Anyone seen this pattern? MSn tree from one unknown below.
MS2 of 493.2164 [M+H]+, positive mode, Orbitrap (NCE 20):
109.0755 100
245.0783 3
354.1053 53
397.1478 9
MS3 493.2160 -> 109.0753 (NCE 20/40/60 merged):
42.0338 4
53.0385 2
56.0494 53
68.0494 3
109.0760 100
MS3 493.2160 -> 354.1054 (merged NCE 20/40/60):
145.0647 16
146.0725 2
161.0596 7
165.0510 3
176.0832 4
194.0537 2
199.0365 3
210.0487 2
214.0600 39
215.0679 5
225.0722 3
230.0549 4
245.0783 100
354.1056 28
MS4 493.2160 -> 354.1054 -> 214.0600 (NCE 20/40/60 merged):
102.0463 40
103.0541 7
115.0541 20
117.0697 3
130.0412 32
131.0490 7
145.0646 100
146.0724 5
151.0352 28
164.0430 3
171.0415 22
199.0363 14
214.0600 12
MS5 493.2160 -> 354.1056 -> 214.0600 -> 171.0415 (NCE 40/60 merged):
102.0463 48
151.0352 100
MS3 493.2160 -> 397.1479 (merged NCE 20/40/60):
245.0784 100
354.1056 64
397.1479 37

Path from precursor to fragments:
C23H28F3N6O3+ -(C17H19F3N4O3)-> C6H9N2+
C23H28F3N6O3+ -(C5H8N2)-> C18H20F3N4O3+
{"formula": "C23H27F3N6O3", "smiles": "COc1ccc(C2CC(C(F)(F)F)n3ncc(C(=O)N(C)Cc4cnn(C)c4C)c3N2)cc1OC"}
